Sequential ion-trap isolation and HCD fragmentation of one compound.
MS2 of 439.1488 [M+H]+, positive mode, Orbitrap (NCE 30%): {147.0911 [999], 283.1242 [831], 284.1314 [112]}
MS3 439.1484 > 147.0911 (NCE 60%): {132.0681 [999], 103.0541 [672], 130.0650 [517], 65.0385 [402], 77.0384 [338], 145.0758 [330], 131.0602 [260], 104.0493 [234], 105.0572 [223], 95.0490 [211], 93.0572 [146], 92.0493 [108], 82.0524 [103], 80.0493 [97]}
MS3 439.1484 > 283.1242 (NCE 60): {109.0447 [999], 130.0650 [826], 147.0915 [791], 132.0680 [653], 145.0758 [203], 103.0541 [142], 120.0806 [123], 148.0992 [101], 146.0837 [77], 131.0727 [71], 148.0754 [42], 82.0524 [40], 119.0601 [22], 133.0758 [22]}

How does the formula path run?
C24H24FN2O3S+ -(C15H13FO3S)-> C9H11N2+
C24H24FN2O3S+ -(C7H8O2S)-> C17H16FN2O+
Chemical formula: C24H23FN2O3S
Which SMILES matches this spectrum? Cc1ccc(S(=O)(=O)N2CCCc3cc(NC(=O)Cc4ccc(F)cc4)ccc32)cc1
Assigned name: 2-(4-fluorophenyl)-N-[1-(4-methylbenzenesulfonyl)-1,2,3,4-tetrahydroquinolin-6-yl]acetamide
